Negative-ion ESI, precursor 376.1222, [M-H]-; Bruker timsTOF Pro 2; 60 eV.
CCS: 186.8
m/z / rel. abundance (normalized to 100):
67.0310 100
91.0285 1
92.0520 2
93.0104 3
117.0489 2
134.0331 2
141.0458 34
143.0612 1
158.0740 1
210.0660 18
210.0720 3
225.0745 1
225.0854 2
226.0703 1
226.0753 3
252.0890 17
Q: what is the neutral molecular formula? C20H16FN5O2
Which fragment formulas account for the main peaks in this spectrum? 252.0890 C13H10N5O-
If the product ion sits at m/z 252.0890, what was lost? C7H5FO
What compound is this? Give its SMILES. O=c1[nH]c(N2CCOc3cccc(F)c3C2)nc2c1cnn2-c1ccccc1
